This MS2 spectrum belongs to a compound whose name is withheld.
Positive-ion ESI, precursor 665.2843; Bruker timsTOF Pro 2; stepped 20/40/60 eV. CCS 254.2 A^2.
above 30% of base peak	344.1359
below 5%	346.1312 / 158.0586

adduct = [2M+Na]+
formula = C19H19N3O2
smiles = Cc1cc(C(=O)NCc2c(C)cc(C)[nH]c2=O)c2ccccc2n1
